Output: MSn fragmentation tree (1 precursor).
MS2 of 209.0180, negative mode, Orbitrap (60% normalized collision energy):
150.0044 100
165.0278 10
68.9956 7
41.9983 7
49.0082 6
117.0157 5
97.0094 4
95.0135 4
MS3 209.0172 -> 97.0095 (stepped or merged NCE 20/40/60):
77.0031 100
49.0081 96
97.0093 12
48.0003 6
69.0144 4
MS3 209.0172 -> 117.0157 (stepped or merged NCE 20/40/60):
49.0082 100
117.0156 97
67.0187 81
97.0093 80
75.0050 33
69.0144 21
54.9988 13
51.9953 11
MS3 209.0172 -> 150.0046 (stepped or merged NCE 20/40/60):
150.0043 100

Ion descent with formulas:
C6H4F3N2O3- -(C2H3O2)-> C4HF3N2O-
ADDUCT	[M-H]-
FORMULA	C6H5F3N2O3
SMILES	O=C(O)CN1N=C(C(F)(F)F)CC1=O
NAME	2-[5-oxo-3-(trifluoromethyl)-4,5-dihydro-1H-pyrazol-1-yl]acetic acid
